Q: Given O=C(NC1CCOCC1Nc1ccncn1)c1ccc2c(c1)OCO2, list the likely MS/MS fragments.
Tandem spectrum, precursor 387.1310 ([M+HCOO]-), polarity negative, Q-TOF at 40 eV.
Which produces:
major: [341.1255 219.0897]
moderate: [216.0675 204.0650 190.0509 164.0351 121.0292 94.0403]
